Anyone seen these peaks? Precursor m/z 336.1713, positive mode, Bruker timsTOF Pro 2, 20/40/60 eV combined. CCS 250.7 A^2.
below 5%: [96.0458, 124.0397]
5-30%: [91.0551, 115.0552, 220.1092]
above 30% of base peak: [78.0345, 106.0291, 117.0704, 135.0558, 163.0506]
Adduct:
[M+H]+
Exact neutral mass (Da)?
335.1634
Precursor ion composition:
C20H22N3O2+
Looking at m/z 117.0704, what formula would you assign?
C9H9+
What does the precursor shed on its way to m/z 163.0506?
C12H15N
Any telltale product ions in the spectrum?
91.0551 = benzyl/tropylium
MolecularFormula:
C20H21N3O2
Assigned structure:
O=C(NCC(=O)N(C1CC1)C1CCc2ccccc21)c1ccccn1
Record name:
N-cyclopropyl-N-(2,3-dihydro-1H-inden-1-yl)-2-[(pyridin-2-yl)formamido]acetamide
